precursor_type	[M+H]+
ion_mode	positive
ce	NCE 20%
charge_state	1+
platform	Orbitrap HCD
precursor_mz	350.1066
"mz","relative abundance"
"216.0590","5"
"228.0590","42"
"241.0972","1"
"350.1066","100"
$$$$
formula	C18H15N5OS
fragments	228.0590 C12H10N3S+, 216.0590 C11H10N3S+
groups	amide, benzene ring, pyridine, imidazole
smiles	Cc1nn2c(CNC(=O)c3cccnc3)c(-c3ccccc3)nc2s1
name	N-({2-METHYL-6-PHENYLIMIDAZO[2,1-B][1,3,4]THIADIAZOL-5-YL}METHYL)PYRIDINE-3-CARBOXAMIDE
